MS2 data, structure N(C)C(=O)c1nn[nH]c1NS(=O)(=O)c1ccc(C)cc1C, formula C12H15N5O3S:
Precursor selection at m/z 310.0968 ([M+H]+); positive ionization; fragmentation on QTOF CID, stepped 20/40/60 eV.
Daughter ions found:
mass=77.039, height=0.19 <C6H5+>
mass=79.055, height=0.16
mass=103.055, height=0.16 <C8H7+>
mass=105.071, height=1.00 <C8H9+>
mass=124.062, height=0.05 <C4H6N5+>
mass=125.043, height=0.02 <C7H9S+>
mass=133.077, height=0.02
mass=169.033, height=0.34 <C8H9O2S+>
mass=204.019, height=0.02
mass=310.098, height=0.04 <C12H16N5O3S+>
Ion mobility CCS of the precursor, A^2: 164.7
